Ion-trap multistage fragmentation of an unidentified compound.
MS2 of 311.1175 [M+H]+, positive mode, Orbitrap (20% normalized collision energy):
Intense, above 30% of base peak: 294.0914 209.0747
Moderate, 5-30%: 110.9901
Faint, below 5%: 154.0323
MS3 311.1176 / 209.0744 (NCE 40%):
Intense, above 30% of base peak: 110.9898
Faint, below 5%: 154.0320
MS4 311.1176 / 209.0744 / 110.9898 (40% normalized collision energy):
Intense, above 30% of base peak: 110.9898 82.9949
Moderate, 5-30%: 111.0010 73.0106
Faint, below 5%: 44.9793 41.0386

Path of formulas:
C13H19N4O3S+, minus C3H6N2O2 gives C10H13N2OS+, minus C5H10N2 gives C5H3OS+
1. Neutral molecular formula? C13H18N4O3S
2. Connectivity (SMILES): NC(=O)NC(=O)CCN1CCN(C(=O)c2ccsc2)CC1
